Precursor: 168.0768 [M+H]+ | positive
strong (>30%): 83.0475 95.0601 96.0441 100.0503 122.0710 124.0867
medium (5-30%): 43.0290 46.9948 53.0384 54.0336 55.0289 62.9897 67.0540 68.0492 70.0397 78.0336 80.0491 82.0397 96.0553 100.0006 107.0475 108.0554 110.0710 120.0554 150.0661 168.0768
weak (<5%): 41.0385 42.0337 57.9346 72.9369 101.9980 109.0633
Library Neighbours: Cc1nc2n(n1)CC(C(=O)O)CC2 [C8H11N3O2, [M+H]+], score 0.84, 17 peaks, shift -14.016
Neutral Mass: 167.0695
Formula: C7H9N3O2
Fragments: 122.0710 C6H8N3+; 95.0601 C5H7N2+; 83.0475 C3H5N3+
Groups: carboxylic acid
Smiles: O=C(O)C1CCc2nncn2C1
Instrument: Orbitrap ID-X
Collision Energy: NCE 60
